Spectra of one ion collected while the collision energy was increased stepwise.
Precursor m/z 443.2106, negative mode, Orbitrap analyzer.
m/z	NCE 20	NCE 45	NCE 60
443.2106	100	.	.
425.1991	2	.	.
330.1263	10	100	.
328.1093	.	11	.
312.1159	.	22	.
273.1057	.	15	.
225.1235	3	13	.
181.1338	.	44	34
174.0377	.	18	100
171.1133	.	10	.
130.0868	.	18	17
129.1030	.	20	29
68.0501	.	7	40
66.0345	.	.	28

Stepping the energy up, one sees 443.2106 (C23H31N4O3S-) lose its lead to 174.0377 (C10H8NS-).
Q: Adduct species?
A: [M-H]-
Q: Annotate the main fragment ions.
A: 273.1057 C15H17N2OS-, 225.1235 C11H17N2O3-, 181.1338 C10H17N2O-, 174.0377 C10H8NS-, 130.0868 C6H12NO2-, 129.1030 C6H13N2O-, 68.0501 C4H6N-, 66.0345 C4H4N-
Q: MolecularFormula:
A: C23H32N4O3S
Q: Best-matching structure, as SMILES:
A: Cc1ncsc1-c1ccc(C(C)NC(=O)C2CC(O)CN2C(=O)C(N)C(C)(C)C)cc1
Q: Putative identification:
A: E3 ligase Ligand 1A
